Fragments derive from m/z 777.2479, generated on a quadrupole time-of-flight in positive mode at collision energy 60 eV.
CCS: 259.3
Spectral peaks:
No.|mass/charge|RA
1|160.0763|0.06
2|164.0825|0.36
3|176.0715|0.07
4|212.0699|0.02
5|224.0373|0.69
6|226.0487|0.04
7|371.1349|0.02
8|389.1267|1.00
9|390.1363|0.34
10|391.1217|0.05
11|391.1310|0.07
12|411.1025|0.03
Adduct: [2M+H]+
Formula: C18H20N4O4S
Fragments: 164.0825 C8H10N3O+; 160.0763 C10H10NO+
Groups: lactam; sulfonamide; benzene ring; pyrimidine
Smiles: Cn1cnc2c(c1=O)CCN(S(=O)(=O)c1ccc(N3CCCC3=O)cc1)C2
